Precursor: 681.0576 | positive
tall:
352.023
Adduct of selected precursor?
[2M+Na]+
Determine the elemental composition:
C13H13Cl2N3O3
Hydrogen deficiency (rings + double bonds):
8
Instrument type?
Bruker timsTOF Pro 2
Which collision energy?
20 eV
CCS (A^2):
226.6
